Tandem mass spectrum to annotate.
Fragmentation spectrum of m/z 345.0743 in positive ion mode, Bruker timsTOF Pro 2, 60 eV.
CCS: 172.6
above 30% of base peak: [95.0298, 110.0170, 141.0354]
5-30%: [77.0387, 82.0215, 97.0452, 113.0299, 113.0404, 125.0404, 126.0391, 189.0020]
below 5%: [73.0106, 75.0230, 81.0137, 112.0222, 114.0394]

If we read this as [M+H]+, the neutral should be 345.0743 - 1.0073 = 344.0670 Da.
Of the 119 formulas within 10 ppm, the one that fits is C14H17FN2O3S2 (+1.6 ppm, RDBE 7).
Major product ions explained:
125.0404 C7H6FO+, loss of C7H12N2O2S2
113.0404 C6H6FO+, loss of C8H12N2O2S2
113.0299 C5H7NS+, loss of C9H11FNO3S
110.0170 C6H3FO+, loss of C8H15N2O2S2
97.0452 C6H6F+, loss of C8H12N2O3S2
95.0298 C6H4F+, loss of C8H14N2O3S2
77.0387 C6H5+, loss of C8H13FN2O3S2; phenyl
Pieces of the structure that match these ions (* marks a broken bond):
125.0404 *c1ccc(OC)cc1F
113.0404 *Oc1ccc(*)c(F)c1
113.0299 *Cc1ncc(C)s1
110.0170 *Oc1ccc(*)c(F)c1
Everything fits 2-fluoro-4-methoxy-N-methyl-N-[2-(5-methyl-1,3-thiazol-2-yl)ethyl]benzene-1-sulfonamide, C14H17FN2O3S2, SMILES COc1ccc(S(=O)(=O)N(C)CCc2ncc(C)s2)c(F)c1.
